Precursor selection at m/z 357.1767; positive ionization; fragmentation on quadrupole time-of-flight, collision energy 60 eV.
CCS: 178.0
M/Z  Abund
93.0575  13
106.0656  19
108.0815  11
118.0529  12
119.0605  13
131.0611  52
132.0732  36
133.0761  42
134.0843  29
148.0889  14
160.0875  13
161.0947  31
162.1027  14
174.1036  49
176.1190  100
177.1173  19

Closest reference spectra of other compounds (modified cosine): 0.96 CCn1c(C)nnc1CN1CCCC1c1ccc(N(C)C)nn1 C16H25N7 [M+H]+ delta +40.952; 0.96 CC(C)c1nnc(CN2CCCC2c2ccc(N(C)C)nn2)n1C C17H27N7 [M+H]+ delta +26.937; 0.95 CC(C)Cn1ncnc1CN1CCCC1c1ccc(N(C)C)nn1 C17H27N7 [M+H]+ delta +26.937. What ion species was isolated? [M+H]+. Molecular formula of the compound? C14H19F3N8. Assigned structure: C1(c2ccc(N(C)C)nn2)CCCN1Cc1nnnn1CC(F)(F)F. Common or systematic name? N,N-dimethyl-6-(1-{[1-(2,2,2-trifluoroethyl)-1H-1,2,3,4-tetrazol-5-yl]methyl}pyrrolidin-2-yl)pyridazin-3-amine.
